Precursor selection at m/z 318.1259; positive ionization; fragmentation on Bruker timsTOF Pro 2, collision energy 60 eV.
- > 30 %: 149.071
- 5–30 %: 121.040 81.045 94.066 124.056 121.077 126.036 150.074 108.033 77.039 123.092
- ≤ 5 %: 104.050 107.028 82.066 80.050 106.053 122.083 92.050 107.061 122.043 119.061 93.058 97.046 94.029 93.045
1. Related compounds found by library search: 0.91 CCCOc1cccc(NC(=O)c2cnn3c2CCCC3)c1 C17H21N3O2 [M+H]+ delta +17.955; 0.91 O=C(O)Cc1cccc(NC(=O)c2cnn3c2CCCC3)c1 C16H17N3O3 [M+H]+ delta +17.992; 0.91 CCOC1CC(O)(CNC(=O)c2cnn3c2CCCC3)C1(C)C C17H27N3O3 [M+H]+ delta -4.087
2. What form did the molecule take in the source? [M+H]+
3. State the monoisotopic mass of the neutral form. 317.1176
4. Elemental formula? C16H16FN3O3
5. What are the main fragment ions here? 149.071 C8H9N2O+, 121.040 C6H5N2O+, 81.045 C4H5N2+
6. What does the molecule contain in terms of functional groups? carboxylic acid; amide; benzene ring; pyrazole; aryl fluoride
7. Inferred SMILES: O=C(O)Cc1ccc(NC(=O)c2cnn3c2CCCC3)cc1F
